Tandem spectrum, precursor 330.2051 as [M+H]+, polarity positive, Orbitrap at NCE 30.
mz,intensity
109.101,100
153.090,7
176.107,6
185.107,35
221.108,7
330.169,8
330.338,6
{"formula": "C20H27NO3", "fragments": "153.090 C9H13O2+, 109.101 C8H13+", "groups": "lactone; amide; benzene ring", "smiles": "CCCCc1ccc(NC(=O)C23CCC(C)(C(=O)O2)C3(C)C)cc1"}
